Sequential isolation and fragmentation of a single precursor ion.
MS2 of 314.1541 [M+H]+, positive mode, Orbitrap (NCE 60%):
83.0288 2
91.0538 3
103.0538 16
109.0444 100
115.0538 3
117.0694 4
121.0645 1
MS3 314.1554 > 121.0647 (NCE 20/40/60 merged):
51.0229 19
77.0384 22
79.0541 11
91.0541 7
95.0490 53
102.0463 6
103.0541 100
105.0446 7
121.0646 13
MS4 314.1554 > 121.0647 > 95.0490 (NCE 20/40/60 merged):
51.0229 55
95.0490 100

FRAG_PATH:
C19H21FNO2+ -(C11H12FNO)-> C8H9O+ -(C2H2)-> C6H7O+
Formula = C19H20FNO2
Smiles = O=C(C(CO)c1ccccc1)N(Cc1ccccc1F)C1CC1
